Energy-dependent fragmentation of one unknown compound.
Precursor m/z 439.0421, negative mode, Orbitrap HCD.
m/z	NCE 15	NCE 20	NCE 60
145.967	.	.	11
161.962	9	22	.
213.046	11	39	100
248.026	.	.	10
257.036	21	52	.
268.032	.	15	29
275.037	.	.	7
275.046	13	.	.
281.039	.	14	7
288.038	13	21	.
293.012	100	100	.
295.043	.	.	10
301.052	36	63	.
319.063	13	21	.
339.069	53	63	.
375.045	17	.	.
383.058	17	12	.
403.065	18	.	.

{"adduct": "[M-H]-", "fragments": "403.065 C18H10F3N4O4-, 383.058 C18H9F2N4O4-, 375.045 C17H10ClF2N4O2-, 339.069 C17H9F2N4O2-", "formula": "C18H12ClF3N4O4", "name": "Delafloxacin", "smiles": "Nc1nc(-n2cc(C(=O)O)c(=O)c3cc(F)c(N4CC(O)C4)c(Cl)c32)c(F)cc1F"}
